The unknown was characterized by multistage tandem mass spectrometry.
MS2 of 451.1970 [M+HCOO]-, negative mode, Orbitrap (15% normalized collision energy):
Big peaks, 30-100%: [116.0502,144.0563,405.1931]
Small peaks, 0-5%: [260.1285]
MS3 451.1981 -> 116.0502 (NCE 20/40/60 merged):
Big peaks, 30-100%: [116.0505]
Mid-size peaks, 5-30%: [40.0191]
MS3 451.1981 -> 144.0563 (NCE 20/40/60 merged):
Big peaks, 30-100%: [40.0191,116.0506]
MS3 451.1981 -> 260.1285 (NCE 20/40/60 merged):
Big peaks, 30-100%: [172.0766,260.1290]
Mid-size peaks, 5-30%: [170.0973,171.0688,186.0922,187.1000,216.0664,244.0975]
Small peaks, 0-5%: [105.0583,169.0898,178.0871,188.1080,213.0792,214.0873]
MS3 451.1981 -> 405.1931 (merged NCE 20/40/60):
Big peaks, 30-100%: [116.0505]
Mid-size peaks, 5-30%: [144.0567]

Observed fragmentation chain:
C24H27N4O5- -(C16H21N3O5)-> C8H6N-
C24H27N4O5- -(C16H21NO5)-> C8H6N3-
C24H27N4O5- -(C9H9N3O2)-> C15H18NO3-
C24H27N4O5- -(CH2O2)-> C23H25N4O3-
Question: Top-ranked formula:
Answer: C23H26N4O3
Question: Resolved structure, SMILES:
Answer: CC1(C)CC(=O)C2=C(C1)NC(C)=C(C(=O)OCC)C2c1cn(-c2ccccc2)nn1
